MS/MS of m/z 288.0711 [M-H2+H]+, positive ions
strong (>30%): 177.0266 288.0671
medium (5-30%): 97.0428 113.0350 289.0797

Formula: C10H10F3N5O2
Fragments: 177.0266 C6H4F3N2O+
Name: N-[(2-oxo-2,3-dihydro-1H-imidazol-4-yl)methyl]-1-(2,2,2-trifluoroethyl)-1H-pyrazole-3-carboxamide
Smiles: O=C(NCc1c[nH]c(=O)[nH]1)c1ccn(CC(F)(F)F)n1
Instrument: Bruker timsTOF Pro 2
Collision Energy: 20 eV
Ccs: 164.4
